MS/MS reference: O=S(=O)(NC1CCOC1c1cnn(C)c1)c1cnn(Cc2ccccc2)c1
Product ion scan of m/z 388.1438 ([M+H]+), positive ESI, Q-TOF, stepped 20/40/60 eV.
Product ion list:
mass 84.0445; int 8; id C4H6NO+ / mass 91.0548; int 100; id C7H7+ / mass 95.0610; int 4; id C5H7N2+ / mass 136.0874; int 10; id C7H10N3+ / mass 150.1031; int 7; id C8H12N3+ / mass 151.0868; int 4; id C8H11N2O+ / mass 166.0983; int 4; id C8H12N3O+ / mass 167.1060; int 34 / mass 205.0436; int 12; id C10H9N2OS+ / mass 221.0381; int 19; id C10H9N2O2S+ / mass 306.0908; int 27; id C14H16N3O3S+ / mass 388.1446; int 26; id C18H22N5O3S+
CCS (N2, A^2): 188.9
